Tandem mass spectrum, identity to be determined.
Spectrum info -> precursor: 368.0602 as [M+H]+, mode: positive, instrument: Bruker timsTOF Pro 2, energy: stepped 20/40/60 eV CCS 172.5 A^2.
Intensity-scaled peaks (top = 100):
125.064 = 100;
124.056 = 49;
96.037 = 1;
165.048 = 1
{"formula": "C16H14FNO6S", "smiles": "CN(c1ccc(F)cc1)S(=O)(=O)c1cc2c(c(C(=O)O)c1)OCCO2", "name": "7-[(4-fluorophenyl)(methyl)sulfamoyl]-2,3-dihydro-1,4-benzodioxine-5-carboxylic acid"}
